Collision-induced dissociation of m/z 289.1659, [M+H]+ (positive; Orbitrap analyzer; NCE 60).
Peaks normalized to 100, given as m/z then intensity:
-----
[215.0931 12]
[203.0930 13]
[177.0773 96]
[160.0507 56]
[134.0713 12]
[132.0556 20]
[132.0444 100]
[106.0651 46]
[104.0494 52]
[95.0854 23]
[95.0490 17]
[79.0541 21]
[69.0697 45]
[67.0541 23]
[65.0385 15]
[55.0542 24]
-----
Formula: C15H20N4O2
Smiles: Cn1nnc2cc(C(=O)NC3CCOC(C)(C)C3)ccc21
